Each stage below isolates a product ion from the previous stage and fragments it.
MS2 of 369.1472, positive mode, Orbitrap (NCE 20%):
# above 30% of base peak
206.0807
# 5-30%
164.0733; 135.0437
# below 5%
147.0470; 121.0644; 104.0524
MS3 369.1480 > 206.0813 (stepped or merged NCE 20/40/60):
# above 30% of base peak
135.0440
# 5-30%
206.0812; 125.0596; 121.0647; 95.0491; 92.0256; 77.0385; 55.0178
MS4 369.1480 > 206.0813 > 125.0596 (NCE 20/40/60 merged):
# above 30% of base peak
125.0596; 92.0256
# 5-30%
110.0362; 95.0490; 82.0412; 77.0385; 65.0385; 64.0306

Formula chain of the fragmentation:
C17H25N2O5S+ -(C6H13NO2S)-> C11H12NO3+
- Ion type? [M+H]+
- Top-ranked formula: C17H24N2O5S
- Resolved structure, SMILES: COC(=O)C(CCSC)NC(=O)CCNC(=O)c1cccc(OC)c1
